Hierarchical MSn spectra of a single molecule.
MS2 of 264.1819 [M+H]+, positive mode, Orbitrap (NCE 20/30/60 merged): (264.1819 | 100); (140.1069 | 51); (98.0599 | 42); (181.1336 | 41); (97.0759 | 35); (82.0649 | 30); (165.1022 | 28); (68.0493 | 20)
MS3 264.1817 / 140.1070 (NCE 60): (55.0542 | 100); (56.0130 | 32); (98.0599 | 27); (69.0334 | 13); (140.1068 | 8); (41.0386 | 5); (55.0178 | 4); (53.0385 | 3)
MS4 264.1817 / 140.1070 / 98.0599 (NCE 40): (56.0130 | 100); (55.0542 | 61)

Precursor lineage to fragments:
C13H22N5O+, minus C5H8N4 gives C8H14NO+, minus C3H6 gives C5H8NO+
{"formula": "C13H21N5O", "smiles": "Cn1cc(CN2CCC(C(=O)N3CCCC3)C2)nn1"}
